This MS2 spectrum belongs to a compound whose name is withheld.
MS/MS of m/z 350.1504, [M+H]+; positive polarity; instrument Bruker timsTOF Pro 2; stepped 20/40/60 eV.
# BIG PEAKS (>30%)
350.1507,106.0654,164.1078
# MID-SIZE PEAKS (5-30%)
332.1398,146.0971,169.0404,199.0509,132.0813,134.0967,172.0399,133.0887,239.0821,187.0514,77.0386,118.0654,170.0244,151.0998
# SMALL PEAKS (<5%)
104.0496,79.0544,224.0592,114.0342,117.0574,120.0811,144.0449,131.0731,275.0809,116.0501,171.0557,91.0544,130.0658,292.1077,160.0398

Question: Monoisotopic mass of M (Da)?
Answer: 349.1426
Question: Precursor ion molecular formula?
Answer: C20H20N3O3+
Question: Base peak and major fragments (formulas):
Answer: 332.1398 C20H18N3O2+; 169.0404 C10H5N2O+; 164.1078 C10H14NO+; 146.0971 C10H12N+; 106.0654 C7H8N+
Question: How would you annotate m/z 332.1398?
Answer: C20H18N3O2+
Question: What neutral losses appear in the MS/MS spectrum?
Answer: H2O (water) to 332.1398
Question: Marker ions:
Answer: 77.0386 = phenyl
Question: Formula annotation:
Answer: C20H19N3O3
Question: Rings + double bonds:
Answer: 13
Question: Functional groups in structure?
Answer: alcohol; aniline nitrogen; benzene ring; furan; pyrimidine
Question: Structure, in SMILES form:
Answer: CC(O)CN(Cc1nc2c(oc3ccccc32)c(=O)[nH]1)c1ccccc1
